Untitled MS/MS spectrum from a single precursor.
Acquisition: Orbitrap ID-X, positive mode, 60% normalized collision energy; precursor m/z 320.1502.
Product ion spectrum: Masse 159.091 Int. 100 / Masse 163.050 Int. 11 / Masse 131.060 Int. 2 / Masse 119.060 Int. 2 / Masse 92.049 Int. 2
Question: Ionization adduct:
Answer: [M+H]+
Question: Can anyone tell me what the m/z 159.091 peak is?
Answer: C10H11N2+
Question: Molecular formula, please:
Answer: C18H17N5O
Question: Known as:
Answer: N-[2-(1-METHYL-1H-1,3-BENZODIAZOL-2-YL)ETHYL]IMIDAZO[1,2-A]PYRIDINE-2-CARBOXAMIDE
Question: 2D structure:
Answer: Cn1c(CCNC(=O)c2cn3ccccc3n2)nc2ccccc21
